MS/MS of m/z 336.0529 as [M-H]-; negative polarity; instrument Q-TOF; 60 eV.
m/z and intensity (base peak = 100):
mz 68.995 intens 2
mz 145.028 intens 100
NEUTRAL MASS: 337.0596
FORMULA: C13H14F3NO4S
FRAGMENTS: 145.028 C7H4F3-
RDBE: 6
SMILES: CC1(C(=O)O)CCCN1S(=O)(=O)c1ccccc1C(F)(F)F
NAME: 2-methyl-1-[2-(trifluoromethyl)benzenesulfonyl]pyrrolidine-2-carboxylic acid
